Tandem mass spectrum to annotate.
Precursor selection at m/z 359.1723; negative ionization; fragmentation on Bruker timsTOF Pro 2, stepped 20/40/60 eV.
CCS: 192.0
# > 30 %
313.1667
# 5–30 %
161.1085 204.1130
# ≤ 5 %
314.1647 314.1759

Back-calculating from [M+HCOO]-, 359.1723 - 44.9982 yields a neutral mass of 314.1741 Da.
Entry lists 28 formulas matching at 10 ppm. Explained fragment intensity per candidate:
C17H22N4O2 -0.6 ppm, 100%
C12H23ClN8 +2.2 ppm, 100%
C10H22N10S -2.8 ppm, 100%
C14H23FN4O3 -4.2 ppm, 100%
C15H21F3N4 +7.2 ppm, 100%
Both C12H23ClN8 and C17H22N4O2 rationalize the MS/MS pattern to the same extent, and the correct formula is C17H22N4O2 (-0.6 ppm, RDBE 9).
Key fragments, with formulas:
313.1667 C17H21N4O2-, loss of formic acid from the adduct (CH2O2)
204.1130 C11H14N3O-, loss of C7H9NO3
161.1085 C10H13N2-, loss of C8H10N2O4
Interpreted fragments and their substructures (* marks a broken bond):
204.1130 *NC(=O)N1CCN(c2ccccc2)CC1
161.1085 *N1CCN(c2ccccc2)CC1
Solution: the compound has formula C17H22N4O2 and SMILES Cc1noc(C)c1CNC(=O)N1CCN(c2ccccc2)CC1.
